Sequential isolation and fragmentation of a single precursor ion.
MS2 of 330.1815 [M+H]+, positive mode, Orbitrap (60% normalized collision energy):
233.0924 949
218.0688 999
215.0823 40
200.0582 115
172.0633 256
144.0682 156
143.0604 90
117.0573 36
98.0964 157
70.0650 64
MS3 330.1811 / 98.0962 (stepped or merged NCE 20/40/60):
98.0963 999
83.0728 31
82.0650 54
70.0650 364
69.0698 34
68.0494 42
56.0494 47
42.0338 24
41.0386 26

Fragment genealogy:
C18H24N3O3+, minus C12H12N2O3 gives C6H12N+
FORMULA: C18H23N3O3
SMILES: Cc1ccc(OC)c(-n2cnc(C(=O)N3CCCC3(C)CO)c2)c1
